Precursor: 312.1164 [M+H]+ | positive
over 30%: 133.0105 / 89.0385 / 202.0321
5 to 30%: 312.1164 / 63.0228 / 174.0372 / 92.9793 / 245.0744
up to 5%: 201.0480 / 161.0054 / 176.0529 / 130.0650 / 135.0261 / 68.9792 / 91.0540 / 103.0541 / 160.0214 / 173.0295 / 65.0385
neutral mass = 311.1092
formula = C17H17N3OS
precursor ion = C17H18N3OS+
groups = amide, benzene ring, thiazole
smiles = Cc1nc(-c2ccccc2)c(C(=O)NCCn2cccc2)s1
instrument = Orbitrap ID-X, MSn scans merged into one pseudo-MS2
collision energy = merged NCE 20/30/40/60
